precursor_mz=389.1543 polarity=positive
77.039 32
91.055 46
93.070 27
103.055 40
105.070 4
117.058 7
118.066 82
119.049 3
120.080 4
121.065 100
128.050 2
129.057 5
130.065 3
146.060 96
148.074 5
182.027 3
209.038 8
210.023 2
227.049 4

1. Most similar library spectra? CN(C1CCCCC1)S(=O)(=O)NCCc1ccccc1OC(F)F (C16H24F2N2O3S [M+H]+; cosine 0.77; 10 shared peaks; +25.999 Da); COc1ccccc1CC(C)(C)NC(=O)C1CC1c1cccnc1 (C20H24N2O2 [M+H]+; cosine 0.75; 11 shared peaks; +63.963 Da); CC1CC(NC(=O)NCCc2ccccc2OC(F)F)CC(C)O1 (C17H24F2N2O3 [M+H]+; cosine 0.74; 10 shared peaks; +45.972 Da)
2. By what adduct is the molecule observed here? [M+H]+
3. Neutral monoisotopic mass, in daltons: 388.1457
4. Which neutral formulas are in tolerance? C13H21F5N6S (+0.4 ppm), C13H30ClN4O3PS (+1.4 ppm), C20H24N2O4S (+3.5 ppm), C17H32Cl2FO2P (-7.9 ppm); 127 CHNOPSFCl formulas within 10 ppm
5. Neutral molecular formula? C20H24N2O4S
6. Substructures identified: lactam; sulfonamide; benzene ring
7. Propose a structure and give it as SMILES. CC(C)Oc1ccc(C(C)NS(=O)(=O)c2ccc3c(c2)C(=O)NCC3)cc1
8. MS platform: Bruker timsTOF Pro 2
9. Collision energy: 60 eV
10. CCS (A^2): 186.7
